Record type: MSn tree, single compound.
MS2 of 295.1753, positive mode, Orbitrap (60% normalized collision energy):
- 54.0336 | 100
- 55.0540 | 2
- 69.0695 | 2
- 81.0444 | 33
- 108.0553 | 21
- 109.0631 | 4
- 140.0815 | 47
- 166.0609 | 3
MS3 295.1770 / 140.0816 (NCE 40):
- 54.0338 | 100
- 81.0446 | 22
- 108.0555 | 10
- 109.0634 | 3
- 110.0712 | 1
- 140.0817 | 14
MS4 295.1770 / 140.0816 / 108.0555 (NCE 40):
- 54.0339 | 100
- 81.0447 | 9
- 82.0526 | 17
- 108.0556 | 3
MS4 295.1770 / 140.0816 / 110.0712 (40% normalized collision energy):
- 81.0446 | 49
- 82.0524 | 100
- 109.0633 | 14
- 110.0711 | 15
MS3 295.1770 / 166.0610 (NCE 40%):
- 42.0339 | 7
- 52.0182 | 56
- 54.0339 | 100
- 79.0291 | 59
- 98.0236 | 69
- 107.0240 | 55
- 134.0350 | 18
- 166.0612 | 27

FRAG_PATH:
C14H23N4O3+, minus C8H13NO2 gives C6H10N3O+, minus CH4O gives C5H6N3+
C14H23N4O3+, minus C8H13NO2 gives C6H10N3O+, minus CH2O gives C5H8N3+
C14H23N4O3+, minus C7H15NO gives C7H8N3O2+
adduct: [M+H]+
formula: C14H22N4O3
smiles: COCc1cc(NC(=O)NC2CCOC(C)(C)C2)ncn1
